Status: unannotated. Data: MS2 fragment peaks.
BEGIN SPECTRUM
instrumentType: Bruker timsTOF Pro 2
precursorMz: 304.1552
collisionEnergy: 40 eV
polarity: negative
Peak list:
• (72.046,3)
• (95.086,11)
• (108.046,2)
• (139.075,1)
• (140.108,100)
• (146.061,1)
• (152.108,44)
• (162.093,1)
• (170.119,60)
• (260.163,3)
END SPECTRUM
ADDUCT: [M-H]-
FORMULA: C17H23NO4
NAME: 4-{[N-methyl-3-(oxan-2-yl)propanamido]methyl}benzoic acid
SMILES: CN(Cc1ccc(C(=O)O)cc1)C(=O)CCC1CCCCO1
